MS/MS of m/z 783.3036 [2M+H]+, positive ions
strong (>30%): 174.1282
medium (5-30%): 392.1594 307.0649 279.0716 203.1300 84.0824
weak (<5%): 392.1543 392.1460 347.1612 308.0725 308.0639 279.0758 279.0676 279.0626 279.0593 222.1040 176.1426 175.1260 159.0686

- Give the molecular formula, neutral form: C21H21N5OS
- Assign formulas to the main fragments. 392.1543 C21H22N5OS+; 307.0649 C16H11N4OS+; 279.0716 C15H11N4S+; 174.1282 C12H16N+; 84.0824 C5H10N+
- Structure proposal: O=C(C(Sc1nnc2[nH]c3ccccc3n12)c1ccccc1)N1CCCCC1
- Which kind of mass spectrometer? Bruker timsTOF Pro 2
- Collision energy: 60 eV
- Collision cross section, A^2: 285.1
